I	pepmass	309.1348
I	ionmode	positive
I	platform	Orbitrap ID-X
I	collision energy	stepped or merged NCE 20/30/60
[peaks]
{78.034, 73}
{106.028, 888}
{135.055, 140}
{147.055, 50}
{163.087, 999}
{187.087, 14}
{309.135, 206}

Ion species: [M+H]+
From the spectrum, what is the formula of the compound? C17H16N4O2
Elucidated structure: O=C(NCCCn1cnc2ccccc2c1=O)c1ccncc1
